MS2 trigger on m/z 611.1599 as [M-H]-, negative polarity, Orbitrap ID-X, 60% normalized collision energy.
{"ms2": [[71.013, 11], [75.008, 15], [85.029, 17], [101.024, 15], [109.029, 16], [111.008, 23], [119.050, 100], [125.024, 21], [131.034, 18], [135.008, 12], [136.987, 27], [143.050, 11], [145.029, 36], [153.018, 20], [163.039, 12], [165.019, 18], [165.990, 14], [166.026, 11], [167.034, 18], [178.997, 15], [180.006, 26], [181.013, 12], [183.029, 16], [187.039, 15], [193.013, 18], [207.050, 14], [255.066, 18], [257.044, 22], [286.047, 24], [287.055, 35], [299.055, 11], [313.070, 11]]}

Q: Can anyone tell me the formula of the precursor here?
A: C27H31O16-
Q: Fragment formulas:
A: 287.055 C15H11O6-; 286.047 C15H10O6-; 257.044 C14H9O5-; 180.006 C8H4O5-; 136.987 C6HO4-; 125.024 C6H5O3-; 119.050 C8H7O-; 111.008 C5H3O3-
Q: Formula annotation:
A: C27H32O16
Q: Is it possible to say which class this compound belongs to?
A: Organic oxygen compounds > Organooxygen compounds > Carbohydrates and carbohydrate conjugates
Q: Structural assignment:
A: O=C1C(=C(O)C=Cc2ccc(O)cc2)C(O)=C(C2OC(CO)C(O)C(O)C2O)C(=O)C1(O)C1OC(CO)C(O)C(O)C1O
Q: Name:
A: Hydroxysafflor Yellow A
